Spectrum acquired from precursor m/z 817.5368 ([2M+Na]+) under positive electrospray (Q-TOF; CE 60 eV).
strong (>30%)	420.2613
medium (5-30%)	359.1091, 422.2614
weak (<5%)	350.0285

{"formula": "C24H35N3O2"}
